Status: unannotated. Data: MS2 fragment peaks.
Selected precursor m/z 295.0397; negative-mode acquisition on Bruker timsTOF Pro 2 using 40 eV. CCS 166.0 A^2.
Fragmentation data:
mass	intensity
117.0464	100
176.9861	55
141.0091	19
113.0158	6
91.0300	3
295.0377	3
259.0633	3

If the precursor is [M-H]-, then M = 295.0397 + 1.0073 = 296.0470 Da.
Candidates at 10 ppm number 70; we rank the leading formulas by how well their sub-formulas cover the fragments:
C15H9ClN4O +1.6 ppm, 100%
C12H10ClFN4O2 -2.2 ppm, 100%
C14H14Cl2N2O -4.5 ppm, 100%
C15H9ClN4O and C14H14Cl2N2O tie on the fragments. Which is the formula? C15H9ClN4O (+1.6 ppm, RDBE 13).
The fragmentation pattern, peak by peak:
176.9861 C8H2ClN2O-, loss of C7H6N2
141.0091 C8HN2O-, loss of C7H7ClN2
117.0464 C7H5N2-, loss of C8H3ClN2O
113.0158 C6H6Cl-, loss of C9H2N4O
Output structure c1(C(=O)Nc2ccc(Cl)c(C#N)c2)ccc2nccn2c1, formula C15H9ClN4O.
